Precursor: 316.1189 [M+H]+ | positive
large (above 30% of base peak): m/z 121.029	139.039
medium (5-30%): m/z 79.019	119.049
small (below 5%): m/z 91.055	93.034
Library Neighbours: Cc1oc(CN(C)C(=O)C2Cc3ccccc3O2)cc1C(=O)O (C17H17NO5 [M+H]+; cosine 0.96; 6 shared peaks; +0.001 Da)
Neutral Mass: 315.1107
Formula: C17H17NO5
Precursor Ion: C17H18NO5+
Diagnostic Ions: 91.055 = benzyl/tropylium
Groups: carboxylic acid; amide; benzene ring; furan
Smiles: Cc1oc(CN(C)C(=O)C2COc3ccccc32)cc1C(=O)O
Name: 5-{[1-(2,3-dihydro-1-benzofuran-3-yl)-N-methylformamido]methyl}-2-methylfuran-3-carboxylic acid
Instrument: Bruker timsTOF Pro 2
Collision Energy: 40 eV
Ccs: 174.8
